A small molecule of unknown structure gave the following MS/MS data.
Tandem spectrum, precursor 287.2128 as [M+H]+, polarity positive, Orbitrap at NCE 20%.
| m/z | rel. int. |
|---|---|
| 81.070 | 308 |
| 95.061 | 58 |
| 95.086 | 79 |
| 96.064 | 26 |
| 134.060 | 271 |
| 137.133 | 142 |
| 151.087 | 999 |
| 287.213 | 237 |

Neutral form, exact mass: 286.2045. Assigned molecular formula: C18H26N2O. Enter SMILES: NC(=O)c1ccc(CNC2CCCCC23CCCC3)cc1.
